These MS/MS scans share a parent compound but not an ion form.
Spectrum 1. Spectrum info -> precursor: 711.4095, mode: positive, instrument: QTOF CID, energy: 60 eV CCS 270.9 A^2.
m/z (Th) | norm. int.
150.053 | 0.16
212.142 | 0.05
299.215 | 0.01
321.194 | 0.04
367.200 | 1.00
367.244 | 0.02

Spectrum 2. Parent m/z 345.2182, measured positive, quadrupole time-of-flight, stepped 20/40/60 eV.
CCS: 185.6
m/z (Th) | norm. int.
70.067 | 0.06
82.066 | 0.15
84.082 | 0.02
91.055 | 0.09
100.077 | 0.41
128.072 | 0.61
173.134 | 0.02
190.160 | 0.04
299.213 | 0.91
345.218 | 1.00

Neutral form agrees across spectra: 344.2101 from 711.4095 as [2M+Na]+, 344.2109 from 345.2182 as [M+H]+.
1. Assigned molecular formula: C20H28N2O3
2. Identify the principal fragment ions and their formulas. from the [2M+Na]+ precursor, 367.200 C20H28N2NaO3+; 321.194 C19H26N2NaO+; 212.142 C13H19NNa+; 150.053 C6H9NNaO2+
3. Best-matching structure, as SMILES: C1(CNC(=O)CN2CCCC2C(=O)O)(c2ccccc2)CCCCC1
